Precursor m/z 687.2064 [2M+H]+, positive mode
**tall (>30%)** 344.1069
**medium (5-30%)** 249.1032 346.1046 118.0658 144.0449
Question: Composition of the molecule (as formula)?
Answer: C17H17N3O3S
Question: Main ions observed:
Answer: 249.1032 C16H13N2O+; 144.0449 C9H6NO+; 118.0658 C8H8N+
Question: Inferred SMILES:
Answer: CNS(=O)(=O)c1cc(NC(=O)c2ccc3[nH]ccc3c2)ccc1C
Question: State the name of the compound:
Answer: N-[4-methyl-3-(methylsulfamoyl)phenyl]-1H-indole-5-carboxamide
Question: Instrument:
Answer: Bruker timsTOF Pro 2
Question: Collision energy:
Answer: 40 eV
Question: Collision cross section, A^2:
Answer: 248.0
